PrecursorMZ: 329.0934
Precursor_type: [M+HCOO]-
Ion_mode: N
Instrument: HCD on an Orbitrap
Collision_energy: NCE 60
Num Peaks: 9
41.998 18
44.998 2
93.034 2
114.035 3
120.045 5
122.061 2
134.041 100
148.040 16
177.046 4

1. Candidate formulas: C13H17ClF4 (-1.0 ppm), C9H10F2N8O (+2.2 ppm), C11H16N4O3S (+3.1 ppm), C16H13FN2O2 (-3.2 ppm), C17H17O2P (-5.0 ppm); 17 CHNOPSFCl formulas within 5 ppm
2. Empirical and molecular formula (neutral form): C16H13FN2O2
3. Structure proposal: O=C(NCc1cccc(O)c1)c1cc2cc(F)ccc2[nH]1
